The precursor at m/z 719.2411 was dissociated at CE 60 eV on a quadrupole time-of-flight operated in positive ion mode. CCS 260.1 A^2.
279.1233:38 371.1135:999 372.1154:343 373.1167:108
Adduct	[2M+Na]+
Neutral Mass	348.1256
Formula	C16H20N4O3S
